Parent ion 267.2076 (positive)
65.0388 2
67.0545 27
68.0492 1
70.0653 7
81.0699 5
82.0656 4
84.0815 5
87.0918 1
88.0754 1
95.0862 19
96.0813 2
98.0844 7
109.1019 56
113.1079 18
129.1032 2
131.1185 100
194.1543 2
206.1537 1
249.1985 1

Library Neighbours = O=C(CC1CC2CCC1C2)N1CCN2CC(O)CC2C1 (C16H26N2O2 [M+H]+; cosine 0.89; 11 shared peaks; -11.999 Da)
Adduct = [M+H]+
Formula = C15H26N2O2
Groups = amide; alcohol; tertiary amine; piperazine
Smiles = CN1CCN(C(=O)CC2CC3CCC2C3)C(CO)C1
Instrument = Bruker timsTOF Pro 2
Collision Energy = 40 eV
Ccs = 171.3
